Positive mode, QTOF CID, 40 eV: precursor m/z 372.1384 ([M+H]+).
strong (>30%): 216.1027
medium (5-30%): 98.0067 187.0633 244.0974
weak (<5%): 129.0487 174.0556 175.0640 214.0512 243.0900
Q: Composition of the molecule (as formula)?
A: C19H21N3O3S
Q: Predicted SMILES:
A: CCOc1cc2c(c3[nH]c(C(=O)N(C)Cc4cscn4)cc13)OC(C)C2
